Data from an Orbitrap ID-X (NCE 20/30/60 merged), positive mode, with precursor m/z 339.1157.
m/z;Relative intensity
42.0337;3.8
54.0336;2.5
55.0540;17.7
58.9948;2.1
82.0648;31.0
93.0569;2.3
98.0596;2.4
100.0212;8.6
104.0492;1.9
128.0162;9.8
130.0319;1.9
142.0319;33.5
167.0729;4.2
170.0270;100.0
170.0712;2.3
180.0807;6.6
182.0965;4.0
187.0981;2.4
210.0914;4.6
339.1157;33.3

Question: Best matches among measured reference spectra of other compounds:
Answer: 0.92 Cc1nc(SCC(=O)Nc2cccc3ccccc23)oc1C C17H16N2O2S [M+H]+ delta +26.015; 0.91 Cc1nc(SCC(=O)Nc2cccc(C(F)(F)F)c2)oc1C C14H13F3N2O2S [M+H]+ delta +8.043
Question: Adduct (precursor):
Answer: [M+H]+
Question: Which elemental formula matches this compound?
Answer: C19H18N2O2S
Question: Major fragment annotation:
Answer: 180.0807 C13H10N+; 170.0270 C7H8NO2S+; 142.0319 C6H8NOS+; 128.0162 C5H6NOS+; 100.0212 C4H6NS+
Question: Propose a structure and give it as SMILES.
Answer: Cc1nc(SCC(=O)N(c2ccccc2)c2ccccc2)oc1C
Question: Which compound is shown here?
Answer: 2-[(4,5-dimethyl-1,3-oxazol-2-yl)sulfanyl]-N,N-diphenylacetamide
